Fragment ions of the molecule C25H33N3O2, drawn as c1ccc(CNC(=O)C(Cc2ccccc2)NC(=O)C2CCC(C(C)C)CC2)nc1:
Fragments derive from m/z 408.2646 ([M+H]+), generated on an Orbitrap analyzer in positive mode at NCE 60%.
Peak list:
m/z: 120.080; 109.076; 69.069; 110.060; 221.107; 83.085; 92.049; 57.070; 130.065; 125.132; 103.054; 219.092; 55.054; 65.038; 206.084
Abund: 100; 89; 54; 48; 32; 15; 11; 9; 8; 6; 5; 3; 3; 3; 2
